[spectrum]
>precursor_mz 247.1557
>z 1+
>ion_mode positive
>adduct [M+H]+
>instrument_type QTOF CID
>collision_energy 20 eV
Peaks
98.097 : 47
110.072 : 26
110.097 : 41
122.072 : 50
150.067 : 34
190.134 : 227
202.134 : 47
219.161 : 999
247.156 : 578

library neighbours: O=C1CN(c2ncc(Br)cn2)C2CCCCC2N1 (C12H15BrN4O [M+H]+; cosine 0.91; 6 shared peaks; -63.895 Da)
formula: C13H18N4O
precursor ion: C13H19N4O+
fragments: 219.161 C12H19N4+, 202.134 C12H16N3+, 190.134 C11H16N3+, 122.072 C6H8N3+, 98.097 C6H12N+
rdbe: 7
smiles: Cc1ccnc(N2CC(=O)NC3CCCCC32)n1
